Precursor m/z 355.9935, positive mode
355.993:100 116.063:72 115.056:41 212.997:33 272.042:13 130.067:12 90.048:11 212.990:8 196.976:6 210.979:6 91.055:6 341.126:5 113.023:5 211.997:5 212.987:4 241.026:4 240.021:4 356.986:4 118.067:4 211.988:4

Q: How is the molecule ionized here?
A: [M+Na]+
Q: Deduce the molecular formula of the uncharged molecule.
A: C12H16BrNO3S
Q: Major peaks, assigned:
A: 212.997 C10H6NaO2S+; 116.063 C9H8+
Q: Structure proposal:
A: COCCS(=O)(=O)NC1(c2ccc(Br)cc2)CC1
Q: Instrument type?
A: Bruker timsTOF Pro 2
Q: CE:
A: 20/40/60 eV combined
Q: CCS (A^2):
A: 173.0
